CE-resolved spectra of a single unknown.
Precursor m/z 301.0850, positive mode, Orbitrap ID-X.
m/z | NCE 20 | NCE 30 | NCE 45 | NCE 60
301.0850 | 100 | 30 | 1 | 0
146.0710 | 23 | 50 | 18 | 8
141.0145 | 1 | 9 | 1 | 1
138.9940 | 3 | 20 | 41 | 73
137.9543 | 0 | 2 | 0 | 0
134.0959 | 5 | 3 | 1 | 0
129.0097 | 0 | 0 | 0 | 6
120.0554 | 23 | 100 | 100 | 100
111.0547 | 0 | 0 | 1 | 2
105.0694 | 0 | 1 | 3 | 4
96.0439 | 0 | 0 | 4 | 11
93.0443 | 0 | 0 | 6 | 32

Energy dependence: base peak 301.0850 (C15H14ClN4O+) at low CE -> 120.0554 (C6H6N3+) at high CE.
Which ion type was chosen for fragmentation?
[M+H]+
Fragment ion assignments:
146.0710 C8H8N3+, 138.9940 C7H4ClO+, 120.0554 C6H6N3+
Formula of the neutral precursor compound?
C15H13ClN4O
Suggested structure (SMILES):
CC(NC(=O)c1ccc(Cl)cc1)c1nnc2ccccn12
